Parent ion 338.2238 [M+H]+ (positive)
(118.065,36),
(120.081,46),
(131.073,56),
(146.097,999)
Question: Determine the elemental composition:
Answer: C21H27N3O
Question: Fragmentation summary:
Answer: 146.097 C10H12N+, 131.073 C9H9N+, 120.081 C8H10N+, 118.065 C8H8N+
Question: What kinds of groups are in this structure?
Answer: amide, tertiary amine, aniline nitrogen, benzene ring
Question: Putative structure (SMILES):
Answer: CN(C)CCc1ccc(NC(=O)C2CCN(C)c3ccccc32)cc1
Question: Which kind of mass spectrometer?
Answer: Bruker timsTOF Pro 2
Question: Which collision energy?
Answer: 40 eV
Question: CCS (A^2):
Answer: 193.2
